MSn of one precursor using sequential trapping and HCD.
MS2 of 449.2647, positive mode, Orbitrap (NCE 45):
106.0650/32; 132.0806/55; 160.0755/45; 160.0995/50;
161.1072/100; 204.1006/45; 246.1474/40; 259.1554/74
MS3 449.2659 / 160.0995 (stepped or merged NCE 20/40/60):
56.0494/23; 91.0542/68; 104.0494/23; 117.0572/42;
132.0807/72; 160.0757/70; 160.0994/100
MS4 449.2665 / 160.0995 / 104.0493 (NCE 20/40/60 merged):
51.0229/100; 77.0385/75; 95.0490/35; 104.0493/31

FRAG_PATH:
C25H33N6O2+, minus C15H21N4O2 gives C10H12N2+, minus C3H6N gives C7H6N+
1. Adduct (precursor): [M+H]+
2. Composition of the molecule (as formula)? C25H32N6O2
3. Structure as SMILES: Cc1cc(C)nc(-n2nc(C(C)(C)C)cc2OCC(=O)N2CCN(c3ccccc3)CC2)n1
